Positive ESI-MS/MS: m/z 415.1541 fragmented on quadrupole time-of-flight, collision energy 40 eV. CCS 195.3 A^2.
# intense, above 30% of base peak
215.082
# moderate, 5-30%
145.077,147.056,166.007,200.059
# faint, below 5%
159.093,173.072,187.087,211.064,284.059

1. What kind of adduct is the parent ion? [M+H]+
2. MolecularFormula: C21H23ClN4O3
3. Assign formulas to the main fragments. 284.059 C15H11ClN3O+, 215.082 C12H11N2O2+, 211.064 C10H12ClN2O+, 187.087 C11H11N2O+, 166.007 C8H5ClNO+, 147.056 C8H7N2O+, 145.077 C9H9N2+
4. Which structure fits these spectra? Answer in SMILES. CCNC(=O)c1ccc(Cl)cc1NCC(=O)N1c2ccccc2NC(=O)CC1C
